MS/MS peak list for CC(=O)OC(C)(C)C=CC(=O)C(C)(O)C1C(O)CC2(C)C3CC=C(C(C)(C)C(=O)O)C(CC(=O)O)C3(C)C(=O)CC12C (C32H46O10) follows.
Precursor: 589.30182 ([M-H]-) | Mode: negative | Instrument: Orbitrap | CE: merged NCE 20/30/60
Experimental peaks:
589.29999 (0.052) C32H45O10-
467.27799 (0.023) C29H39O5-
331.18997 (0.127) C20H27O4-
213.11246 (0.026) C11H17O4-
137.06084 (0.022) C8H9O2-
135.08126 (1.000) C9H11O-
120.05778 (0.235) C8H8O-
111.08131 (0.022) C7H11O-
85.06560 (0.032) C5H9O-
59.01349 (0.223) C2H3O2-
